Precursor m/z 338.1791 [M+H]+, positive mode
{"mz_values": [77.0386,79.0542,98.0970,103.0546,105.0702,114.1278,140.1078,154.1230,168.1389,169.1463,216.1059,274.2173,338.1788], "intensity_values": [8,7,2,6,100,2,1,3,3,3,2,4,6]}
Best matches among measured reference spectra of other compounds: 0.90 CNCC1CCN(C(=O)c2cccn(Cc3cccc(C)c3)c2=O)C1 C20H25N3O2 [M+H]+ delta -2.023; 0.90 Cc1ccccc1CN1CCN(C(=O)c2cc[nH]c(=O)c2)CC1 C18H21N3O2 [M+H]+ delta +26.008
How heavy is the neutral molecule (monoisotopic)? 337.1712
Neutral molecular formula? C18H27NO3S
Looking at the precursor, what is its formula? C18H28NO3S+
Major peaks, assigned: 154.1230 C9H16NO+; 105.0702 C8H9+; 103.0546 C8H7+; 79.0542 C6H7+; 77.0386 C6H5+
In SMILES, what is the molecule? Cc1ccccc1CS(=O)(=O)C(C)C(=O)N1CC(C)CC(C)C1
MS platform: Bruker timsTOF Pro 2
Collision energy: stepped 20/40/60 eV
CCS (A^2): 172.0
